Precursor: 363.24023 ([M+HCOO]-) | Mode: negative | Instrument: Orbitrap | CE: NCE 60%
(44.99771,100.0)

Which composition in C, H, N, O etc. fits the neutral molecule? C18H30N4O. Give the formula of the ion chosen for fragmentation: C19H31N4O3-. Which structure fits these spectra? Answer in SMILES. CC1CC(C)CN(C(C)(C)CNC(=O)NCc2cccnc2)C1.
